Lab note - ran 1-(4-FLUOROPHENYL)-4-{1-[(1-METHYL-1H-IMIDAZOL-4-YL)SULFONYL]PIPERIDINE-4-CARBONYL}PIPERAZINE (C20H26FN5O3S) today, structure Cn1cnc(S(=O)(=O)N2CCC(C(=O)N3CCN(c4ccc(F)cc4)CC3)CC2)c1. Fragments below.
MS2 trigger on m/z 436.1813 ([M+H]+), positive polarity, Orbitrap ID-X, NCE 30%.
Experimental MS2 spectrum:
S above 30% of base peak: 228.080; 256.075
M 5-30%: 131.027; 174.033; 181.114; 354.128; 436.181
W below 5%: 82.065
